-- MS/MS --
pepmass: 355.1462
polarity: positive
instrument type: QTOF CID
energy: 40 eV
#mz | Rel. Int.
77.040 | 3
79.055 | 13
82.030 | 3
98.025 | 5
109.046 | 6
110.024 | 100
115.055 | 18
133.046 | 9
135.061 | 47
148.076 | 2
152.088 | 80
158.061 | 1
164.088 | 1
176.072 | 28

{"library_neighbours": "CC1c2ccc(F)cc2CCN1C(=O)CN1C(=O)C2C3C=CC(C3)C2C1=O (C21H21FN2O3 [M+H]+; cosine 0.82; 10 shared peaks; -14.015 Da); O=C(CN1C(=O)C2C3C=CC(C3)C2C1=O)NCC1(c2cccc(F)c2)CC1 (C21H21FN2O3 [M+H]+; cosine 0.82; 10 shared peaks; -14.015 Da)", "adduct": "[M+H]+", "neutral_mass": "354.1380", "formula": "C20H19FN2O3", "fragments": "152.088 C9H11FN+, 135.061 C9H8F+, 133.046 C9H6F+, 109.046 C7H6F+", "diagnostic_ions": "109.046 = fluorobenzyl", "smiles": "O=C(CN1C(=O)C2C3C=CC(C3)C2C1=O)NC1(c2ccc(F)cc2)CC1"}
